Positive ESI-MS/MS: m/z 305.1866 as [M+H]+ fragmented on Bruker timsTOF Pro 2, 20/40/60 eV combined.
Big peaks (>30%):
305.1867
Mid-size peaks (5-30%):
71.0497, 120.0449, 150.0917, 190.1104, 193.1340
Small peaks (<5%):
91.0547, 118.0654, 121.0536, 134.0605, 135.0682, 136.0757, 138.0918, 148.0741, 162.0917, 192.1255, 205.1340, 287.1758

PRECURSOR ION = C17H25N2O3+
FRAGMENTS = 193.1340 C11H17N2O+; 190.1104 C11H14N2O+; 150.0917 C9H12NO+; 135.0682 C8H9NO+; 134.0605 C8H8NO+; 121.0536 C7H7NO+; 120.0449 C7H6NO+; 71.0497 C4H7O+
FORMULA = C17H24N2O3
GROUPS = carboxylic acid, methoxy, tertiary amine, aniline nitrogen, benzene ring, piperazine
SMILES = COc1ccccc1N1CCN(CC2(CC(=O)O)CC2)CC1
NAME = 2-(1-{[4-(2-methoxyphenyl)piperazin-1-yl]methyl}cyclopropyl)acetic acid
